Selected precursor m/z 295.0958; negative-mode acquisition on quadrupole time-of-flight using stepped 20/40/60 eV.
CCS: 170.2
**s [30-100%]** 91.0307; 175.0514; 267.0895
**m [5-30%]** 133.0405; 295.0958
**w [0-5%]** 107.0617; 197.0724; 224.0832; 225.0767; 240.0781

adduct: [M-H]-
precursor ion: C14H11N6O2-
formula: C14H12N6O2
rdbe: 12
groups: amide, benzene ring, pyridine
smiles: CC(=O)Nc1cccc(NC(=O)c2ccc3nnnn3c2)c1
